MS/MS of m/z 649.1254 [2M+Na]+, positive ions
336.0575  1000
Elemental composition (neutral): C13H10F3N3O3. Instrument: Bruker timsTOF Pro 2. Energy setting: 20/40/60 eV combined. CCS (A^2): 278.2.
